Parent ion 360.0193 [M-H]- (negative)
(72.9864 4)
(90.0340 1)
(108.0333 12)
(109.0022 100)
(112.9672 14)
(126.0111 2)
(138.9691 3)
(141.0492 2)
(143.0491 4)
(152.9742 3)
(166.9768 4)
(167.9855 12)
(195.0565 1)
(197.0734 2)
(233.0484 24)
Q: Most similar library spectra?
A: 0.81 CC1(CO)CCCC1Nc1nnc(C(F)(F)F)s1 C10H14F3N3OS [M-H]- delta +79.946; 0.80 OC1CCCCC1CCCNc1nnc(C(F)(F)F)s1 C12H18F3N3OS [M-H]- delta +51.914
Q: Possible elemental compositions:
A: C14H11ClF3N3OS (+0.6 ppm), C17H4F5N3O (-2.4 ppm), C11H9ClF5N3O3 (+3.6 ppm), C9H11F3N3O7P (-5.8 ppm), C13H9ClN7O2P (+6.1 ppm); 140 CHNOPSFCl formulas within 10 ppm
Q: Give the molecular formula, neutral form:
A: C14H11ClF3N3OS
Q: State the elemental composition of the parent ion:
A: C14H10ClF3N3OS-
Q: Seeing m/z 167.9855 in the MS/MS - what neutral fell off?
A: C11H9ClO
Q: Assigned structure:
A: O=C(Nc1nnc(C(F)(F)F)s1)C1(Cc2ccccc2Cl)CC1
Q: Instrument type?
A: Bruker timsTOF Pro 2
Q: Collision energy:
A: 60 eV
Q: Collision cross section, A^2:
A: 176.3
